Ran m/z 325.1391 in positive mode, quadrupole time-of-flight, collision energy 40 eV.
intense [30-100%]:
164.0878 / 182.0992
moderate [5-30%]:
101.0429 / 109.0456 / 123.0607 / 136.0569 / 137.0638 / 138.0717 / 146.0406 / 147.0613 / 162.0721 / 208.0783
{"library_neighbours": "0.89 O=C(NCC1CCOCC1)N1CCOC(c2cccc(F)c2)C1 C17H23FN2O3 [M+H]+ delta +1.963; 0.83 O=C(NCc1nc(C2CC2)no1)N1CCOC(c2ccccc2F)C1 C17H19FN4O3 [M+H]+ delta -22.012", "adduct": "[M+H]+", "neutral_mass": "324.1308", "formula": "C16H21FN2O2S", "fragments": "164.0878 C10H11FN+, 147.0613 C10H8F+, 146.0406 C9H5FN+, 138.0717 C8H9FN+, 136.0569 C8H7FN+, 123.0607 C8H8F+, 109.0456 C7H6F+, 101.0429 C5H9S+", "name": "2-(3-fluorophenyl)-N-(thian-4-yl)morpholine-4-carboxamide", "smiles": "S1CCC(NC(=O)N2CCOC(c3cccc(F)c3)C2)CC1"}
